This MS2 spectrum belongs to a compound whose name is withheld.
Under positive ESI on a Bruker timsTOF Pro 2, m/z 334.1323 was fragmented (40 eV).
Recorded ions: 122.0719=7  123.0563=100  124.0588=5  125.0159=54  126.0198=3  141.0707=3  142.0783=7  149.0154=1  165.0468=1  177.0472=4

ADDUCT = [M+H]+
NEUTRAL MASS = 333.1244
PRECURSOR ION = C17H21ClN3O2+
FRAGMENTS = 177.0472 C11H10Cl+; 142.0783 C11H10+; 125.0159 C7H6Cl+; 122.0719 C6H8N3+
DIAGNOSTIC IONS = 125.0159 = chlorobenzyl
FORMULA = C17H20ClN3O2
RDBE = 9
GROUPS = amide; benzene ring; pyrazole; aryl chloride
SMILES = Cc1cn(C)nc1C(=O)NC1(Cc2ccc(Cl)cc2)CCOC1
NAME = N-{3-[(4-chlorophenyl)methyl]oxolan-3-yl}-1,4-dimethyl-1H-pyrazole-3-carboxamide
